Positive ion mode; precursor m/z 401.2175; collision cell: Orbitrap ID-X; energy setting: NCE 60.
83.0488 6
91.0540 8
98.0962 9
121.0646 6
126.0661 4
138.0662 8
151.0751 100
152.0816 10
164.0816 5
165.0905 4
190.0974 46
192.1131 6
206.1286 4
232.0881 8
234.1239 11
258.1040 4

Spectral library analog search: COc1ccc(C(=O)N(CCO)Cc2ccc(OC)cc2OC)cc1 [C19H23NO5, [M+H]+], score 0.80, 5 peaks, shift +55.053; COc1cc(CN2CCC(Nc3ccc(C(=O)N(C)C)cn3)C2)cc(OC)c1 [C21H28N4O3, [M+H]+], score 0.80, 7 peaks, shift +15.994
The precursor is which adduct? [M+H]+
Give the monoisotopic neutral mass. 400.2111
What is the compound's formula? C21H28N4O4
Can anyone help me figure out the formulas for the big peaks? 234.1239 C12H16N3O2+; 190.0974 C10H12N3O+; 152.0816 C7H10N3O+; 151.0751 C9H11O2+; 138.0662 C6H8N3O+; 121.0646 C8H9O+; 98.0962 C6H12N+; 91.0540 C7H7+
Peaks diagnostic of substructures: 91.0540 = benzyl/tropylium
Name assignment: N-[(3,5-DIMETHOXYPHENYL)METHYL]-2-[1-(2-METHOXYPYRIMIDIN-4-YL)PIPERIDIN-4-YL]ACETAMIDE
Resolved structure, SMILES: COc1cc(CNC(=O)CC2CCN(c3ccnc(OC)n3)CC2)cc(OC)c1
